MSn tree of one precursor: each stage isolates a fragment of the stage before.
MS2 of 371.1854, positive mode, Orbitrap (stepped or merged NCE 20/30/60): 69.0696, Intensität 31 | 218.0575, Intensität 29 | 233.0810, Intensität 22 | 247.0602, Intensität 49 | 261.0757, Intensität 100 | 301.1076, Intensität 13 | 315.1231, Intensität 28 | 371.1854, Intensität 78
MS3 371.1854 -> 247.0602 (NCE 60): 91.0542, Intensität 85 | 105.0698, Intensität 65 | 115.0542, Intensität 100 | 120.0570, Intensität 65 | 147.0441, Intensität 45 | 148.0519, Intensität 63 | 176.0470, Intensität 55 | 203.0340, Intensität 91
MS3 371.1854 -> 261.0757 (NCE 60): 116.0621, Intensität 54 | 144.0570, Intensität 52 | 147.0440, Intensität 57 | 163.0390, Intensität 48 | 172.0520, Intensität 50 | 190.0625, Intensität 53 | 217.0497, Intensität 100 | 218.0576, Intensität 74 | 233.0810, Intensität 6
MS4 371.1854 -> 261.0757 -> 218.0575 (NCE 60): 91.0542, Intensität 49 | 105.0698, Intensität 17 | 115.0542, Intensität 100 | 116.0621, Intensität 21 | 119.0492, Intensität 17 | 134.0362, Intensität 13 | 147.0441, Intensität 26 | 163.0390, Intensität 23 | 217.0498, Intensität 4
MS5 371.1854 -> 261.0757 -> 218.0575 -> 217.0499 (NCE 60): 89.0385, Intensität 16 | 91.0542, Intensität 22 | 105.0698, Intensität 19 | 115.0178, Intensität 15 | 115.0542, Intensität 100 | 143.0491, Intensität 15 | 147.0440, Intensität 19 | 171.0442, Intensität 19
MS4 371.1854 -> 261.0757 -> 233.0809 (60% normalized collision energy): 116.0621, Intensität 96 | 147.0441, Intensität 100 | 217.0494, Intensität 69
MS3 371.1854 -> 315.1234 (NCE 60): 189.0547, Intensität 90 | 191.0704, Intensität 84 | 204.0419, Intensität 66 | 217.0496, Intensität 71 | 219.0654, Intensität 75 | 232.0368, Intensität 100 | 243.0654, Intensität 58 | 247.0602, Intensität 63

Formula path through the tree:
C22H27O5+ -(C9H16)-> C13H11O5+
C22H27O5+ -(C8H14)-> C14H13O5+ -(C2H3O)-> C12H10O4+ -(H)-> C12H9O4+
C22H27O5+ -(C8H14)-> C14H13O5+ -(CO)-> C13H13O4+
C22H27O5+ -(C4H8)-> C18H19O5+
adduct	[M+H]+
formula	C22H26O5
smiles	COC1=C(C)C(=O)c2c(cc(O)c3c2OC(C)C3(C)CCC=C(C)C)C1=O
name	Furaquinocin C
